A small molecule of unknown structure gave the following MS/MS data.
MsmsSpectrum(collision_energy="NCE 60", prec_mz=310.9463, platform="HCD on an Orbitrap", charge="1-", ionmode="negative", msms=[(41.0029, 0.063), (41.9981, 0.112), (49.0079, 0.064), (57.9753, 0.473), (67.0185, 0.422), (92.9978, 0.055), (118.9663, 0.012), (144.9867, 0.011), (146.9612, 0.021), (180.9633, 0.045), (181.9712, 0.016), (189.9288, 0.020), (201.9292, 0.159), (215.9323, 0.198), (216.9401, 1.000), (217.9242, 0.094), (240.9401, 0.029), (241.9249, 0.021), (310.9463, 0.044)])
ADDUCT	[M-H]-
FORMULA	C12H6Cl2N2O2S
SMILES	O=C(Nc1nc2c(Cl)ccc(Cl)c2s1)c1ccco1
